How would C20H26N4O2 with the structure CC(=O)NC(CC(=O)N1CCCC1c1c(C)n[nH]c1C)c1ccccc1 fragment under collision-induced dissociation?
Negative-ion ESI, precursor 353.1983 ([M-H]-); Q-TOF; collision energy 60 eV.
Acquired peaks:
131.0614|100% (C8H7N2-)
132.0698|2% (C8H8N2-)
134.0844|18% (C8H10N2-)
135.0930|5% (C8H11N2-)
145.0767|5% (C9H9N2-)
147.0924|24% (C9H11N2-)
164.1194|4% (C9H14N3-)
CCS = 184.3
